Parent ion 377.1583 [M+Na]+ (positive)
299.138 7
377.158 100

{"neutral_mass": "354.1692", "candidate_formulas": "C19H22N4O3 (-0.3 ppm), C11H24ClFN8O2 (-1.1 ppm), C16H26ClF3N2O (+1.4 ppm), C12H22N10OS (-2.3 ppm), C14H31ClN4S2 (+3.4 ppm); 27 CHNOPSFCl formulas within 5 ppm", "formula": "C19H22N4O3", "precursor_ion": "C19H22N4NaO3+", "smiles": "CC1CCCc2cc(-c3noc(C4CC(=O)N(C5CC5)C4)n3)c(=O)[nH]c21", "instrument": "Orbitrap ID-X", "collision_energy": "NCE 20%"}
